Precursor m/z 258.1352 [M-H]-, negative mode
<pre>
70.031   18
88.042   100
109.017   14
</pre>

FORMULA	C12H21NO5
FRAGMENTS	109.017 C5H3NO2-; 88.042 C3H6NO2-; 70.031 C3H4NO-
RDBE	3
SMILES	C(=O)(NC(C)C(=O)O)C(C)OCC1CCCCO1
NAME	(2S)-2-{2-[(oxan-2-yl)methoxy]propanamido}propanoic acid
INSTRUMENT	Bruker timsTOF Pro 2
COLLISION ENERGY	60 eV
CCS	164.8
